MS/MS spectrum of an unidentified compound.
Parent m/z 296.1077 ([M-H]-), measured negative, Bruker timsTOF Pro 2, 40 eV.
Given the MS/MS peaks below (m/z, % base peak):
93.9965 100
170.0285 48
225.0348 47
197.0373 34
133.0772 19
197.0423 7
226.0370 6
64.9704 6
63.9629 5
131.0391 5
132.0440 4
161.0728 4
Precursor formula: C13H18N3O3S-
Annotate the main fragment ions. 225.0348 C9H9N2O3S-, 170.0285 C7H8NO2S-, 133.0772 C8H9N2-, 132.0440 C8H6NO-, 131.0391 C8H5NO-, 93.9965 CH4NO2S-, 64.9704 HO2S-, 63.9629 O2S-
Which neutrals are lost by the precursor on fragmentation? C4H9N (pyrrolidine) to 225.0348
Best-fit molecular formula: C13H19N3O3S
Unsaturation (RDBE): 6
Anyone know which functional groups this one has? sulfonamide, urea, benzene ring, pyrrolidine
Compound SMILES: CNS(=O)(=O)c1cccc(CNC(=O)N2CCCC2)c1
